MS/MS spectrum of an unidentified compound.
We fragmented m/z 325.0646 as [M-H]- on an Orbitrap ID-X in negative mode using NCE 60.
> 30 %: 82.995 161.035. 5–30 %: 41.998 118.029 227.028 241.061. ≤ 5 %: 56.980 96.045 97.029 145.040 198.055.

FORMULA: C17H14N2O3S
SMILES: c1(C(=O)NCc2ccco2)ccccc1NC(=O)c1cccs1
